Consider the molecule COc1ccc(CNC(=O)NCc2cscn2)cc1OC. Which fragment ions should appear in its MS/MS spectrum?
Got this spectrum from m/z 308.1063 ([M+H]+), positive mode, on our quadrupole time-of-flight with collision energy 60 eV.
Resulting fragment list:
# MODERATE (5 to 30%)
151.079, 151.076 [C9H11O2+], 151.067, 135.048, 135.044 [C8H7O2+], 133.029 [C8H5O2+], 108.057, 106.044, 106.041, 105.036, 105.033 [C7H5O+], 100.000, 91.053 [C7H7+], 90.046 [C7H6+], 89.040 [C7H5+], 79.054 [C6H7+], 77.040 [C6H5+], 70.995
# MAJOR (over 30%)
107.050 [C7H7O+], 98.006 [C4H4NS+]
CCS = 243.5
